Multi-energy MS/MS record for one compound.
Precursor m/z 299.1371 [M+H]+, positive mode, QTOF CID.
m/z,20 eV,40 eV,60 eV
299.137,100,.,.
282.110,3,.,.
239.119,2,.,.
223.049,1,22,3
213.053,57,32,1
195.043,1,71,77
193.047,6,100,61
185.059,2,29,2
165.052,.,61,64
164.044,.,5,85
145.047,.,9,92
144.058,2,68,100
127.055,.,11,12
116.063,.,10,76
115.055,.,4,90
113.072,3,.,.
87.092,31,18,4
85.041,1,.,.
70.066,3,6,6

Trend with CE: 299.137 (C15H18F3N2O+) dominant early, 144.058 (C10H8O+) dominant late.
fragments	213.053 C11H8F3O+, 195.043 C11H6F3+, 193.047 C11H7F2O+, 185.059 C10H8F3+, 144.058 C10H8O+, 87.092 C4H11N2+
formula	C15H17F3N2O
smiles	NC1CCN(C(=O)C2CC2c2cccc(C(F)(F)F)c2)C1
name	1-{2-[3-(trifluoromethyl)phenyl]cyclopropanecarbonyl}pyrrolidin-3-amine
